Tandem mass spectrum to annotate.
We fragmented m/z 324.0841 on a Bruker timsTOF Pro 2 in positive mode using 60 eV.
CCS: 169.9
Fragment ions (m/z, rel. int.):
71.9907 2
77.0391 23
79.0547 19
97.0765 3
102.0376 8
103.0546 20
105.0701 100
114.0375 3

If [M+H]+ is correct, the neutral compound is 324.0841 - 1.0073 = 323.0768 Da.
Formula: C14H17N3O2S2, +1.9 ppm, RDBE 8 (one of 68 candidates at 10 ppm).
Candidate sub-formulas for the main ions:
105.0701 C8H9+, loss of C6H9N3O2S2
103.0546 C8H7+, loss of C6H11N3O2S2
79.0547 C6H7+, loss of C8H11N3O2S2
77.0391 C6H5+, loss of C8H13N3O2S2; phenyl
Structure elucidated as Cc1ccccc1CS(=O)(=O)c1nnc(N2CCCC2)s1; its formula is C14H17N3O2S2.
